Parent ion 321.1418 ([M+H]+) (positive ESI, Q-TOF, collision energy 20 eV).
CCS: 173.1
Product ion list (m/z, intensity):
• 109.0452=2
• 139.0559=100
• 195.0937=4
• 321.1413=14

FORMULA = C17H18F2N2O2
PRECURSOR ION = C17H19F2N2O2+
FRAGMENTS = 139.0559 C8H8FO+
RDBE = 9
SMILES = COc1ccc(CN(C)C(=O)NCc2ccc(F)cc2)cc1F
